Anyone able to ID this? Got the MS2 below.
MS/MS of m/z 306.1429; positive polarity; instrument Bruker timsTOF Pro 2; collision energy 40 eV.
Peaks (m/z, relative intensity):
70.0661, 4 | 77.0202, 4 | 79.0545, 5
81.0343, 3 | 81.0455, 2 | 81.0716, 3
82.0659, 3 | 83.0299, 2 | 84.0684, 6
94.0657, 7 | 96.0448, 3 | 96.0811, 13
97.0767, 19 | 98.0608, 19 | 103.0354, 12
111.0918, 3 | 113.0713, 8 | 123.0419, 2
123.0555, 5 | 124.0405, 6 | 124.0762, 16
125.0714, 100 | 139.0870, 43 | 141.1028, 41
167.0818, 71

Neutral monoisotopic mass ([M+H]+): 306.1429 - 1.0073 = 305.1356 Da
Tolerance 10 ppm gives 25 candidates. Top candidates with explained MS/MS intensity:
C13H18F3N3O2 +1.7 ppm, 100%
C11H15N9O2 +2.5 ppm, 98%
C9H20N7O3P -3.0 ppm, 98%
No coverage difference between C13H18F3N3O2 and C11H15N9O2 was observed; formula = C13H18F3N3O2 (+1.7 ppm, RDBE 5).
Fragment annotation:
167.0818 C8H11N2O2+, loss of C5H8F3N
141.1028 C7H13N2O+, loss of C6H6F3NO
139.0870 C7H11N2O+, loss of C6H8F3NO
125.0714 C6H9N2O+, loss of C7H10F3NO
98.0608 C5H8NO+, loss of C8H11F3N2O
Bond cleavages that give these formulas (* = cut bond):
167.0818 *C(=O)N1CCN2C(=O)CCC2C1
141.1028 *N1CCN2C(=O)CCC2C1
139.0870 *N1CCN2C(=O)CCC2C1
The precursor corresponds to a C13H18F3N3O2 species with structure O=C(NC(C1CC1)C(F)(F)F)N1CCN2C(=O)CCC2C1.
